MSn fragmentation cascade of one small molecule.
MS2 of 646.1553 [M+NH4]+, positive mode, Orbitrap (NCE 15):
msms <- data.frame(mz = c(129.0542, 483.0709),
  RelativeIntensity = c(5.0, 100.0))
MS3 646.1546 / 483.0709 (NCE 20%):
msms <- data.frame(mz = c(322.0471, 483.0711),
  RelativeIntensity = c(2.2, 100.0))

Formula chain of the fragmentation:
C33H28NO13+, minus C6H13NO4 gives C27H15O9+
1. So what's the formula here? C33H24O13
2. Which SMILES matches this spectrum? c1(Oc2ccc3ccc(=O)oc3c2)cc2ccc(O)c(-c3c(OC4OC(C)C(O)C(O)C4O)ccc4ccc(=O)oc34)c2oc1=O
3. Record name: Edgeworoside A
4. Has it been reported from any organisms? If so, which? Edgeworthia chrysantha
